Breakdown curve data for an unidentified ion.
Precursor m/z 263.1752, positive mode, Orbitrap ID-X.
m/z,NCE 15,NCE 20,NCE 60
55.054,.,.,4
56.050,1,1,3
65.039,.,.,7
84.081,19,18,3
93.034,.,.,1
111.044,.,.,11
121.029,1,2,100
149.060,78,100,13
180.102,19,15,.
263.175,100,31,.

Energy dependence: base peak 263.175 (C15H23N2O2+) at low CE -> 121.029 (C7H5O2+) at high CE.
Question: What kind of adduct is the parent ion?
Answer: [M+H]+
Question: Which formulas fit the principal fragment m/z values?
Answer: 180.102 C10H14NO2+; 149.060 C9H9O2+; 121.029 C7H5O2+; 84.081 C5H10N+
Question: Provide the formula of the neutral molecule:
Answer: C15H22N2O2
Question: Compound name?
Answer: 4-ethoxy-N-methyl-N-piperidin-4-ylbenzamide
Question: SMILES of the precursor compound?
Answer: c1(C(=O)N(C)C2CCNCC2)ccc(OCC)cc1
